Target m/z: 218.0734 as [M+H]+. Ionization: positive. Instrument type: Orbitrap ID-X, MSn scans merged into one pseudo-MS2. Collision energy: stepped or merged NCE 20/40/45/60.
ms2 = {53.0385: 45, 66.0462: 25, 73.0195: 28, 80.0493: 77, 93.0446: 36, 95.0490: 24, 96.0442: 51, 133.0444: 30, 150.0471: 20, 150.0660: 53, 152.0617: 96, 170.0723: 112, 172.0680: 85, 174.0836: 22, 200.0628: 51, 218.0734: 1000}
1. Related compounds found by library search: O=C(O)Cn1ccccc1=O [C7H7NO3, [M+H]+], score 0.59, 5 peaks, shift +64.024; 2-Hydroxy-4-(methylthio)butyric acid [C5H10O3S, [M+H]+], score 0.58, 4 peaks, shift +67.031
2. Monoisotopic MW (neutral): 217.0663
3. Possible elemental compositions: C8H9F2N3O2 (-0.7 ppm), C13H12ClN (+1.4 ppm), C9H13FNO2P (-3.1 ppm), C10H13ClFNO (-3.9 ppm), C11H8FN3O (+4.5 ppm)
4. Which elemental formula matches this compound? C8H9F2N3O2
5. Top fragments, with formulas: 200.0628 C8H8F2N3O+; 172.0680 C7H8F2N3+; 170.0723 C7H9FN3O+; 152.0617 C7H7FN3+; 150.0660 C7H8N3O+; 133.0444 C4H5F2N3+; 93.0446 C5H5N2+; 53.0385 C4H5+
6. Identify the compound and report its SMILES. O=C(O)C1CCc2nnc(C(F)F)n2C1
